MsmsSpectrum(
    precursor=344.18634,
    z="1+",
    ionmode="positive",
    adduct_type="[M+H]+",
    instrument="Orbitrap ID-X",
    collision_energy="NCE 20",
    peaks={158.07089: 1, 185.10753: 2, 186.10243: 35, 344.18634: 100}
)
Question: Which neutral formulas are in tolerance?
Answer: C21H21N5 (-1.8 ppm), C10H26FN7O3S (-3.3 ppm), C14H27F2NO6 (-4.6 ppm); 18 CHNOPSFCl formulas within 5 ppm
Question: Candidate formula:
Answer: C21H21N5
Question: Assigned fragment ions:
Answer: 186.10243 C11H12N3+
Question: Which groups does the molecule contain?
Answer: nitrile; benzene ring; pyridine; imidazole
Question: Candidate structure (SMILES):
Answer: Cc1cc(C)c(C#N)c(N2CC(n3c(C4CC4)nc4ccccc43)C2)n1
